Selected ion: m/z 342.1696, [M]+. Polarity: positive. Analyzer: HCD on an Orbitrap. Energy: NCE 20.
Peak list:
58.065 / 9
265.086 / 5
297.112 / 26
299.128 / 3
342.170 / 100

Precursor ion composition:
C20H24NO4+
Fragment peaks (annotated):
297.112 C18H17O4+, 265.086 C17H13O3+, 58.065 C3H8N+
Can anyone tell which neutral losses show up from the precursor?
C2H7N (dimethylamine or ethylamine) to 297.112
Diagnostic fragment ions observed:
58.065 = dimethyliminium
Write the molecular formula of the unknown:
C20H24NO4+
Structure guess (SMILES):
COc1ccc2c(c1O)-c1c(O)c(OC)cc3c1C(C2)[N+](C)(C)CC3
Name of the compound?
Magnoflorine
Producer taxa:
Thalictrum minus, Phellodendron amurense, Zanthoxylum nitidum and 130 more
